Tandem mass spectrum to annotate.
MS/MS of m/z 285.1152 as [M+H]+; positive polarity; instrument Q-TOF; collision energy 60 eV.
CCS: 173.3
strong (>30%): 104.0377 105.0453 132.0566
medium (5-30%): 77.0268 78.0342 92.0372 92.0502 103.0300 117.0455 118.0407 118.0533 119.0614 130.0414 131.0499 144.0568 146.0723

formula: C15H13FN4O
groups: amide, aniline nitrogen, nitrile, benzene ring, pyridine, aryl fluoride
smiles: CN(CC(=O)Nc1cccc(F)c1)c1ccc(C#N)nc1
